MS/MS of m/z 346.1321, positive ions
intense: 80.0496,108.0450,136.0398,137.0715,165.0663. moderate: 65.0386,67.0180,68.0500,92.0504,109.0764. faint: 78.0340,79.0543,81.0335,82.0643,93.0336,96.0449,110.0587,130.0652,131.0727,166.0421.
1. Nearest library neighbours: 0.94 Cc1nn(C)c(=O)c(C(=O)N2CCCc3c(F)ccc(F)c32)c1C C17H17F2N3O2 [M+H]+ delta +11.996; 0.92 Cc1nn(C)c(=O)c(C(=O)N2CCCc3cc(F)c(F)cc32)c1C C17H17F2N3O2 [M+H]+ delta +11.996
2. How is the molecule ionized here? [M+H]+
3. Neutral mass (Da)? 345.1244
4. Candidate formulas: C18H20ClN3O2 (+1.2 ppm), C15H24Cl2F3N (+3.0 ppm), C13H20FN5O3S (-6.6 ppm); 64 CHNOPSFCl formulas within 10 ppm
5. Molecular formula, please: C18H20ClN3O2
6. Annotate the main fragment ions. 165.0663 C8H9N2O2+; 137.0715 C7H9N2O+; 136.0398 C7H6NO2+; 109.0764 C6H9N2+; 108.0450 C6H6NO+; 81.0335 C5H5O+; 80.0496 C5H6N+; 68.0500 C4H6N+
7. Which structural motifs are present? amide, benzene ring, aryl chloride
8. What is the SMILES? Cc1nn(C)c(=O)c(C(=O)N2CC(C)(C)c3c(Cl)cccc32)c1C
9. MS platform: Bruker timsTOF Pro 2
10. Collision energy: 60 eV
11. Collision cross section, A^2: 177.4
